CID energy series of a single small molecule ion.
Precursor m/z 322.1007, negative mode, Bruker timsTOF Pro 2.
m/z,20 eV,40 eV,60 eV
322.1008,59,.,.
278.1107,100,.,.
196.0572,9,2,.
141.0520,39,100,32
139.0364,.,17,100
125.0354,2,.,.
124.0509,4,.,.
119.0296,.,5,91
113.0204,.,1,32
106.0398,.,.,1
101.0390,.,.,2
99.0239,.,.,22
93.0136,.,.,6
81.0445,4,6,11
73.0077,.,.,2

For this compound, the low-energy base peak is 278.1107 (C14H14F2N3O-) and the high-energy base peak is 139.0364 (C8H5F2-).
Adduct	[M-H]-
Fragments	278.1107 C14H14F2N3O-, 141.0520 C8H7F2-, 139.0364 C8H5F2-, 119.0296 C8H4F-, 113.0204 C6H3F2-, 99.0239 C8H3-, 81.0445 C4H5N2-
Formula	C15H15F2N3O3
Smiles	c1(F)cc(F)cc(C(C)CNC(=O)c2c(C(=O)O)cnn2C)c1
